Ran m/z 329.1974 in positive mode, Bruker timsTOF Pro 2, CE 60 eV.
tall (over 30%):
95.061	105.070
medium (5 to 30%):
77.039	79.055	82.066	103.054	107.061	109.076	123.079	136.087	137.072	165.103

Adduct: [M+H]+
Formula: C18H24N4O2
Precursor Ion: C18H25N4O2+
Fragments: 109.076 C6H9N2+; 105.070 C8H9+; 95.061 C5H7N2+
Diagnostic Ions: 77.039 = phenyl
Smiles: Cc1ccccc1CNC(=O)NC1CCCOC1c1cnn(C)c1
Name: 1-[(2R,3S)-2-(1-methyl-1H-pyrazol-4-yl)oxan-3-yl]-3-[(2-methylphenyl)methyl]urea
